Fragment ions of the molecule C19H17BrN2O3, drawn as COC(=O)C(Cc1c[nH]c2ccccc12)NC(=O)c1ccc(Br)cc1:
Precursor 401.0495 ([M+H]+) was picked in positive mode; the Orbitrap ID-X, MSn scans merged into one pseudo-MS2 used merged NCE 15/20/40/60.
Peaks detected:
[75.0228,5](C6H3+)  [76.0306,12](C6H4+)  [77.0384,6](C6H5+)  [115.0541,14](C9H7+)  [130.0650,21](C9H8N+)  [142.0650,6](C10H8N+)  [144.0442,6](C9H6NO+)  [160.0755,15](C10H10NO+)  [170.0600,11](C11H8NO+)  [172.9595,9]  [182.9439,100](C7H4BrO+)  [182.9551,15]  [202.0863,18](C12H12NO2+)  [341.0288,51](C17H14BrN2O+)  [369.0236,13](C18H14BrN2O2+)  [401.0501,8](C19H18BrN2O3+)
